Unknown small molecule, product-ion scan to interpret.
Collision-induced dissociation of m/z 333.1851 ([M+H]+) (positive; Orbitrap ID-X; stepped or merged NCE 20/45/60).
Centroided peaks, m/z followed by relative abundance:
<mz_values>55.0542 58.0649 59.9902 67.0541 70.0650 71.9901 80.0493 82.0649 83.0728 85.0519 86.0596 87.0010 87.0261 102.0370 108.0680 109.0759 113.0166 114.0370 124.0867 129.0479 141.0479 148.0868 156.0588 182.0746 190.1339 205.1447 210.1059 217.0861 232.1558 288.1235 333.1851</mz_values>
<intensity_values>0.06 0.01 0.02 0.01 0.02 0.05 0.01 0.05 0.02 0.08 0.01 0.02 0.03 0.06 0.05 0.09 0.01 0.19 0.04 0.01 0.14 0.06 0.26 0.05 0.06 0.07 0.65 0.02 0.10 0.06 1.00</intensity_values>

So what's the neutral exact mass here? 332.1783
PRECURSOR_FORMULA: C16H25N6S+
Assign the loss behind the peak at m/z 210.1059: C6H9N3
What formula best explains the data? C16H24N6S
Rings/DBs: 8
Proposed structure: Cc1cnc(N(C)C2CCCN(c3nc(C(C)C)ns3)C2)nc1
